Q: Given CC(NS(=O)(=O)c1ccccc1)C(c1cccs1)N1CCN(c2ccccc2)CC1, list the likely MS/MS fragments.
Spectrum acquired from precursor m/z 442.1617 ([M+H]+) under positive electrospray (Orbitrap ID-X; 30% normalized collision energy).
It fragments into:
{97.010, 3} <C5H5S+>, {138.037, 27} <C7H8NS+>, {139.045, 100} <C7H9NS+>, {141.000, 7} <C6H5O2S+>, {163.123, 18} <C10H15N2+>, {280.046, 37} <C13H14NO2S2+>
